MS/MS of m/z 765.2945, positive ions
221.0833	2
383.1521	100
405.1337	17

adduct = [2M+H]+
formula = C20H19FN4O3
smiles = COC(=O)CC(NC(=O)c1nc(C)n(-c2ccc(F)cc2)n1)c1ccccc1
name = methyl 3-{[1-(4-fluorophenyl)-5-methyl-1H-1,2,4-triazol-3-yl]formamido}-3-phenylpropanoate
instrument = Bruker timsTOF Pro 2
collision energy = 20 eV
ccs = 271.7
